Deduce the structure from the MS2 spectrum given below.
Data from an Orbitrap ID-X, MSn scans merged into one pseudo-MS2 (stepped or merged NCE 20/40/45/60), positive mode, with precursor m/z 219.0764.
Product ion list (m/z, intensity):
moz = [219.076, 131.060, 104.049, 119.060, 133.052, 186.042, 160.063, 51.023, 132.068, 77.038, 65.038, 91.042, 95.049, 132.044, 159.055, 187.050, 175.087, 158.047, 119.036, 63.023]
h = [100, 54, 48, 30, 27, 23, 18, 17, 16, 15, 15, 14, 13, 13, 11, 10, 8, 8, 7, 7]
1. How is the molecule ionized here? [M+H]+
2. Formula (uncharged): C11H10N2O3
3. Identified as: 5-Methoxy-1-phenyl-1H-pyrazole-4-carboxylic acid
4. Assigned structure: COc1c(C(=O)O)cnn1-c1ccccc1
